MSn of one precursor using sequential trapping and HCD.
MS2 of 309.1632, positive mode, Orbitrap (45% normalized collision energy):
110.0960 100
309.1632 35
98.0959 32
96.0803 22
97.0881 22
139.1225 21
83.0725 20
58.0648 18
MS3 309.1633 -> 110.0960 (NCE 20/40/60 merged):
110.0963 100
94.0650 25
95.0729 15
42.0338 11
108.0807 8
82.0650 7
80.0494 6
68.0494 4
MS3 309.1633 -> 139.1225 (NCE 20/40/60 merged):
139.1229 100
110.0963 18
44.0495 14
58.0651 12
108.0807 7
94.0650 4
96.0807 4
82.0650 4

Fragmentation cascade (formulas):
C16H25N2O2S+ -(C9H13NO2S)-> C7H12N+
C16H25N2O2S+ -(C8H10O2S)-> C8H15N2+
Q: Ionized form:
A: [M+H]+
Q: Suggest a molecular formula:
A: C16H24N2O2S
Q: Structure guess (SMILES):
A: Cc1ccc(S(=O)(=O)N2CC3CCN(C)CC3C2)c(C)c1
